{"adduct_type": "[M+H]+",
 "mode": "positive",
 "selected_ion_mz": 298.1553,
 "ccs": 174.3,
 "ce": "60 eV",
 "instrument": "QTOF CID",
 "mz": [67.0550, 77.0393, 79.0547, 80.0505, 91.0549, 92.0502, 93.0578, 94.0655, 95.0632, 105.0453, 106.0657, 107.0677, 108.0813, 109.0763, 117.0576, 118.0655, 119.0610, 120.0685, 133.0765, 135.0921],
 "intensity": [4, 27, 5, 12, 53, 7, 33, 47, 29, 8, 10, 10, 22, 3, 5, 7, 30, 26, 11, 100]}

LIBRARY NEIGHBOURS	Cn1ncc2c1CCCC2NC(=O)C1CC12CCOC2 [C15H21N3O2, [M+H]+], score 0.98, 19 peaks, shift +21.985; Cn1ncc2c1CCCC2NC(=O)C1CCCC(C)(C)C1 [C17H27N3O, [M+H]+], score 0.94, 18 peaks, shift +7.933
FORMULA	C17H19N3O2
FRAGMENTS	135.0921 C8H11N2+; 119.0610 C7H7N2+; 94.0655 C6H8N+; 93.0578 C6H7N+; 91.0549 C7H7+
SMILES	Cn1ncc2c1CCCC2NC(=O)C1Cc2ccccc2O1
